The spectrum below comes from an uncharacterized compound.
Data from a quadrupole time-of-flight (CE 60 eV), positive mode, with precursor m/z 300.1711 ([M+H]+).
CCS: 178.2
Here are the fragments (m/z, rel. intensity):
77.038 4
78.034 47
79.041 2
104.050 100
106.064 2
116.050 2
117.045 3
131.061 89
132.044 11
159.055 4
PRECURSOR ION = C17H22N3O2+
FORMULA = C17H21N3O2
NAME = 1-(2-cyclopropyl-6-methylmorpholin-4-yl)-2-{pyrazolo[1,5-a]pyridin-3-yl}ethan-1-one
SMILES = CC1CN(C(=O)Cc2cnn3ccccc23)CC(C2CC2)O1
